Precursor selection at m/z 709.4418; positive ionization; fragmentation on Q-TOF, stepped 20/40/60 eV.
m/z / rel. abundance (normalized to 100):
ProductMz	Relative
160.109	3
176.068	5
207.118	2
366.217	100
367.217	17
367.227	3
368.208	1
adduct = [2M+Na]+
formula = C20H29N3O2
fragments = 176.068 C8H11NNaO2+
rdbe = 8
smiles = c1(N2CCCC2)ccccc1CN(C)C(=O)CNC(=O)C1CCCC1
name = 2-(cyclopentylformamido)-N-methyl-N-{[2-(pyrrolidin-1-yl)phenyl]methyl}acetamide
